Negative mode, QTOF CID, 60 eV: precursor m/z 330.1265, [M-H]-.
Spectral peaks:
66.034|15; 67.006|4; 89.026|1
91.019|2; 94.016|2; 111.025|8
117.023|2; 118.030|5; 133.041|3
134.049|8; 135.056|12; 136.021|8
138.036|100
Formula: C17H18FN3O3
Precursor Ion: C17H17FN3O3-
Name: 2-cyclopropyl-N-[(4-ethoxy-3-fluorophenyl)methyl]-6-oxo-1,6-dihydropyrimidine-4-carboxamide
Smiles: CCOc1ccc(CNC(=O)c2cc(=O)[nH]c(C3CC3)n2)cc1F
